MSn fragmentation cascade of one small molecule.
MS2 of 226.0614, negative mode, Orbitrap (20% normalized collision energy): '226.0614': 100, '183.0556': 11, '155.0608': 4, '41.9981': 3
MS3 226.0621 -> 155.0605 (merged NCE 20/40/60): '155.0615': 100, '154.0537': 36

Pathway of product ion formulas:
C12H8N3O2- -(C2HNO2)-> C10H7N2-
1. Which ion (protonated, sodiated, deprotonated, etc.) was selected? [M-H]-
2. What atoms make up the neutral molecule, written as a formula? C12H9N3O2
3. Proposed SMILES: O=c1[nH]c(O)c(C=C2C=Nc3ccccc32)[nH]1
4. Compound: 5-[(1H-indol-3-yl)methylidene]imidazolidine-2,4-dione
